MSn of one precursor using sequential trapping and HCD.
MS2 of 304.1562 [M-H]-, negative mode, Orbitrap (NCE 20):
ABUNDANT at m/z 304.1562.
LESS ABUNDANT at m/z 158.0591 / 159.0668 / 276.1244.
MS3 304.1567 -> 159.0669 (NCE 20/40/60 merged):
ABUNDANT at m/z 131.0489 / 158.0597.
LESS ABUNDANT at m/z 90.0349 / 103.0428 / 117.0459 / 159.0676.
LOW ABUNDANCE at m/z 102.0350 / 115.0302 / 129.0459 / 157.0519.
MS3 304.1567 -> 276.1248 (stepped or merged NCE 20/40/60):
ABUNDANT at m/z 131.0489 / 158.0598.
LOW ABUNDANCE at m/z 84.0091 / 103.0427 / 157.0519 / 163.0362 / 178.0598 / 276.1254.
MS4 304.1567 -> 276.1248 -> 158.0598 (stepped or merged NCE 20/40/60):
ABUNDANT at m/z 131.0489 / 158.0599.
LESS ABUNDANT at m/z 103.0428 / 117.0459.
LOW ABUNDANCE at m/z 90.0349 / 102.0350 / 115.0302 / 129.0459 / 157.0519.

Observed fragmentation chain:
C18H18N5- -(C10H11N)-> C8H7N4-
C18H18N5- -(C2H4)-> C16H14N5- -(C8H8N)-> C8H6N4-
1. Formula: C18H19N5
2. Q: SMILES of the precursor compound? c1cc(NCc2ccc(C3CCC3)nc2)cc(-c2ncn[nH]2)c1
